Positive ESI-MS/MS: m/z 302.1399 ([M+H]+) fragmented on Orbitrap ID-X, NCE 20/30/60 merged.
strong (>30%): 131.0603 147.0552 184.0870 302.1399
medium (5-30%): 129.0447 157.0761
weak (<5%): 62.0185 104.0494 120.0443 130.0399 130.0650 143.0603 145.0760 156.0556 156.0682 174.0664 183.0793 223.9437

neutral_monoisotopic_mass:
301.1327
State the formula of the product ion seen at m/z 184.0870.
C11H10N3+
Which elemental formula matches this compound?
C18H15N5
What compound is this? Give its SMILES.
c1ccc2nc(N3CC(n4cnc5ccccc54)C3)cnc2c1
